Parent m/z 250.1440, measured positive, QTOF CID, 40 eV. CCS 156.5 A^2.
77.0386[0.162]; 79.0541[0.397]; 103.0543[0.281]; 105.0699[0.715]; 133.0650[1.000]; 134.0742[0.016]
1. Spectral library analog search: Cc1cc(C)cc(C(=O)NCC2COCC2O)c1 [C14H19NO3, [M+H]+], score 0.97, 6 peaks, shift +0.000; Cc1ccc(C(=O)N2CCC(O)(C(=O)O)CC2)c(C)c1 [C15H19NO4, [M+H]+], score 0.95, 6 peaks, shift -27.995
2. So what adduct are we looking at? [M+H]+
3. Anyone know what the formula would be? C14H19NO3
4. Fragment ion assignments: 133.0650 C9H9O+, 105.0699 C8H9+, 103.0543 C8H7+, 79.0541 C6H7+, 77.0386 C6H5+
5. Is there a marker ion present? 77.0386 = phenyl
6. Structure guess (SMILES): CCc1ccc(C(=O)N(C)C(CC)C(=O)O)cc1
